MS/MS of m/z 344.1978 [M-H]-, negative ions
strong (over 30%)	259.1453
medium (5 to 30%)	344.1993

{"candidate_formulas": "C19H27N3O3 (-0.5 ppm), C14H27F4N3O2 (+3.3 ppm), C13H29F2N3O5 (-7.1 ppm); 26 CHNOPSFCl formulas within 10 ppm", "formula": "C19H27N3O3", "fragments": "259.1453 C15H19N2O2-", "smiles": "c1c(NC(=O)NC(C)C)cccc1C(=O)NC1(C)CCOC1C1CC1", "name": "N-(2-cyclopropyl-3-methyloxolan-3-yl)-3-{[(propan-2-yl)carbamoyl]amino}benzamide", "instrument": "Bruker timsTOF Pro 2", "collision_energy": "20 eV", "ccs": "193.3"}
